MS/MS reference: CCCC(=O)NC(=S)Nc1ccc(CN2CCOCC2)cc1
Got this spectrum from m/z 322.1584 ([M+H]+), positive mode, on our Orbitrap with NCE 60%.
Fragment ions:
strong (>30%): 148.0210 [C8H6NS+]
medium (5-30%): 106.0646 [C7H8N+] 123.0258
